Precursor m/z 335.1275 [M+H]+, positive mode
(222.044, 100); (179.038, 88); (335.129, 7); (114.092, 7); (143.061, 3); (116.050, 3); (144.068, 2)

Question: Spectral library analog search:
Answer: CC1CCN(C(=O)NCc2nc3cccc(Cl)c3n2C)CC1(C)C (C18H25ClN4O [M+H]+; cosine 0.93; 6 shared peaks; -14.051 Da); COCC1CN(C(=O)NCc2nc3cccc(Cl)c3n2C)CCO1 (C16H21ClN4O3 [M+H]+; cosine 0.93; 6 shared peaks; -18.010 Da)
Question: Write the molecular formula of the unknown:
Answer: C16H19ClN4O2
Question: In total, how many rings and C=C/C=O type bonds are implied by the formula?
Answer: 9
Question: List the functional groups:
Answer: alcohol, urea, benzene ring, piperidine, pyrrolidine, imidazole, aryl chloride
Question: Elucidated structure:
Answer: Cn1c(CNC(=O)N2CC3C(CO)C3C2)nc2cccc(Cl)c21
Question: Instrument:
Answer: Bruker timsTOF Pro 2
Question: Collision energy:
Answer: 20/40/60 eV combined
Question: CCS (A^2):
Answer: 182.6
